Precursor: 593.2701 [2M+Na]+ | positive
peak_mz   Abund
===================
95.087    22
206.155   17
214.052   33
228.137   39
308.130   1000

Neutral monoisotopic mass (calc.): 285.1399. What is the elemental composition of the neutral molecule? C14H23NO3S. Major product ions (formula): 308.130 C14H23NNaO3S+; 214.052 C7H13NNaO3S+. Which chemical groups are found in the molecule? amide, sulfone. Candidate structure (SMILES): CS(=O)(=O)CC1(CC(=O)NC(C2CC2)C2CC2)CC1. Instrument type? Bruker timsTOF Pro 2. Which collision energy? 60 eV. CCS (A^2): 236.7.
